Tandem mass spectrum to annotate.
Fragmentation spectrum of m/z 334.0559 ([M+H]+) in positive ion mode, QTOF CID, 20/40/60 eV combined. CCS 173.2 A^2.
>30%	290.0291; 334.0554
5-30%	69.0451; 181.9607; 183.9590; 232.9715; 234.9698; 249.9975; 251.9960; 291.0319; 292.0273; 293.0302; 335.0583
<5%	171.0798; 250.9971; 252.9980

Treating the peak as [M+H]+ leaves a neutral of 334.0559 - 1.0073 = 333.0486 Da.
Elemental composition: C15H16BrN3O, +2.9 ppm, RDBE 9.
Fragment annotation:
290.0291 C13H13BrN3+, loss of C2H4O
249.9975 C10H9BrN3+, loss of C5H8O
232.9715 C10H6BrN2+, loss of C5H11NO
Fragments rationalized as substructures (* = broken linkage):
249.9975 *Nc1ccnc(-c2ccc(Br)cc2)n1
232.9715 *c1ccnc(-c2ccc(Br)cc2)n1
With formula C15H16BrN3O, the structure that explains the spectrum is c1cc(-c2nccc(NCC3CC(O)C3)n2)ccc1Br.
Heads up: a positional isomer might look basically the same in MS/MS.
